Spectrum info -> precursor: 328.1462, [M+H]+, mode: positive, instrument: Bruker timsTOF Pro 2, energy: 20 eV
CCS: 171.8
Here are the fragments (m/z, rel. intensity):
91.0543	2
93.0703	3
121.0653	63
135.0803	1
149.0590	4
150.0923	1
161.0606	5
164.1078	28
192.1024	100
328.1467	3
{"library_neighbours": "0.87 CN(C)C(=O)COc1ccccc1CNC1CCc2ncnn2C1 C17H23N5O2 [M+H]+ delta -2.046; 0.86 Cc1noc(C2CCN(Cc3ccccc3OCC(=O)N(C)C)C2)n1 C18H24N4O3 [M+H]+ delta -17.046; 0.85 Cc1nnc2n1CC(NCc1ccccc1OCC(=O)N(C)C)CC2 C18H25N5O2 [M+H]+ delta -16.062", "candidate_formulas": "C9H20F2N7O2P (+1.6 ppm), C18H18FN3O2 (+1.9 ppm), C13H16F3N7 (-9.2 ppm), C9H22ClN7O4 (-10.0 ppm); 42 CHNOPSFCl formulas within 10 ppm", "formula": "C18H18FN3O2", "fragments": "192.1024 C11H14NO2+; 161.0606 C10H9O2+; 149.0590 C9H9O2+; 121.0653 C8H9O+", "diagnostic_ions": "91.0543 = benzyl/tropylium", "name": "2-(3-{[(2-cyano-3-fluorophenyl)amino]methyl}phenoxy)-N,N-dimethylacetamide", "smiles": "C(=O)(COc1cccc(CNc2cccc(F)c2C#N)c1)N(C)C"}
